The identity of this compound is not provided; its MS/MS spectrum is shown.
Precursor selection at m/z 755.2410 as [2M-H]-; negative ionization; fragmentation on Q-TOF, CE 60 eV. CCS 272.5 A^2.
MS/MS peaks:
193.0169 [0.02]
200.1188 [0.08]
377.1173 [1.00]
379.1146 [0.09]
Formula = C21H19ClN4O
Smiles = O=C(c1cc2cc(Cl)ccc2[nH]1)N1CCC(c2nc3ccccc3[nH]2)CC1
